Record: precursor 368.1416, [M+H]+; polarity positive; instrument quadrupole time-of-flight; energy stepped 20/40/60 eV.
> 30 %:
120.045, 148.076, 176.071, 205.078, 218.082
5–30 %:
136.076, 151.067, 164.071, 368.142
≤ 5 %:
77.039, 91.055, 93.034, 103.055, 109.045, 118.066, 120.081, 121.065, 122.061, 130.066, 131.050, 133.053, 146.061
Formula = C20H18FN3O3
Fragments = 205.078 C11H10FN2O+, 176.071 C10H10NO2+, 151.067 C8H8FN2+, 136.076 C8H10NO+, 120.045 C7H6NO+
Smiles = Cc1ccc(-c2noc(CCN3C(=O)C(C)Oc4ccccc43)n2)cc1F
